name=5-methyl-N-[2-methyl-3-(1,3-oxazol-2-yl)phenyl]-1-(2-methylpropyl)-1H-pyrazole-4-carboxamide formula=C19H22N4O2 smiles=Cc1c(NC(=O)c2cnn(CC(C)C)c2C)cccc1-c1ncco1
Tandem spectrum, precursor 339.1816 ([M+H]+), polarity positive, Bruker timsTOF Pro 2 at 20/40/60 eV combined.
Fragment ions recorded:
109.0406 77 C5H5N2O+
139.1241 3 C8H15N2+
165.1034 46 C9H13N2O+
175.0877 9 C10H11N2O+
283.1199 7 C15H15N4O2+
339.1822 100 C19H23N4O2+
CCS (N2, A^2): 188.7
